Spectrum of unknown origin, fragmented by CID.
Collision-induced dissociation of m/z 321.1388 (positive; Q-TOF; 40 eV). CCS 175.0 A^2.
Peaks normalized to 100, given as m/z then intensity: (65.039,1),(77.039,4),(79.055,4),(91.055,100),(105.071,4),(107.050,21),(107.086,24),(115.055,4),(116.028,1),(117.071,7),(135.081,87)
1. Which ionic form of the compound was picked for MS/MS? [M+H]+
2. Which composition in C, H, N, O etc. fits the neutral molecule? C15H20N4O2S
3. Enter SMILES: CCOc1ccccc1CN(C)CC(=O)Nc1nnc(C)s1
